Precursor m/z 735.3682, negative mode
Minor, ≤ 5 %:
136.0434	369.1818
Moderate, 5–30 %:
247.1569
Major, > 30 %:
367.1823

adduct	[2M-H]-
formula	C17H28N4O3S
fragments	247.1569 C13H19N4O-
smiles	CCCCS(=O)(=O)N1CCC(C(=O)Nc2c3c(nn2C)CCC3)CC1
instrument	Bruker timsTOF Pro 2
collision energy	20/40/60 eV combined
ccs	267.6
